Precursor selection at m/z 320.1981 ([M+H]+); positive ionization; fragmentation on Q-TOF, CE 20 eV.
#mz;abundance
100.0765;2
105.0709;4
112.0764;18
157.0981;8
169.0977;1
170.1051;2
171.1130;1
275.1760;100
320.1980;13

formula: C17H25N3O3
smiles: Cc1ccccc1CN(C)C(=O)CN1CCOC(C)C1C(N)=O
